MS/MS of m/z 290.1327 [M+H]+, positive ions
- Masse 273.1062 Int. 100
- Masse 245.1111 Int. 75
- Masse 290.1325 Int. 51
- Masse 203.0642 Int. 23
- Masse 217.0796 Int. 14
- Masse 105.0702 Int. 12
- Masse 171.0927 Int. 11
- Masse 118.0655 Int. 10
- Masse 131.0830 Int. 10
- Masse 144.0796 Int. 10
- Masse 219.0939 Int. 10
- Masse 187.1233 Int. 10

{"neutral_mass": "289.1249", "formula": "C15H19N3OS", "name": "2-({1-[4-(propan-2-yl)phenyl]-1H-imidazol-2-yl}sulfanyl)propanamide", "smiles": "CC(Sc1nccn1-c1ccc(C(C)C)cc1)C(N)=O", "instrument": "Bruker timsTOF Pro 2", "collision_energy": "20/40/60 eV combined", "ccs": "170.0"}
